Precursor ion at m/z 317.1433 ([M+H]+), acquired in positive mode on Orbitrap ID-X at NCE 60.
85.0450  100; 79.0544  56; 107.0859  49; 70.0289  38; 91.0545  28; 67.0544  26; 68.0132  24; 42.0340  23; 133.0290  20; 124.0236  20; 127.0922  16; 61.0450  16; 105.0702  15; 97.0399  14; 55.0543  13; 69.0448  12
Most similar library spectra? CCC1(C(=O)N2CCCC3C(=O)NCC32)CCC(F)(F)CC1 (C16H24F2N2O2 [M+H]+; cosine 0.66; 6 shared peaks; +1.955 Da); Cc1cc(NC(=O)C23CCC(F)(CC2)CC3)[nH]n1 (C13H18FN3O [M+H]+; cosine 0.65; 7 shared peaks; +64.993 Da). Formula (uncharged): C13H18F2N4O3. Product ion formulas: 107.0859 C8H11+, 85.0450 C5H6F+, 79.0544 C6H7+, 70.0289 C3H4NO+, 67.0544 C5H7+. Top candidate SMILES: CC(NC(=O)c1cn(CC(=O)O)nn1)C1CCC(F)(F)CC1.
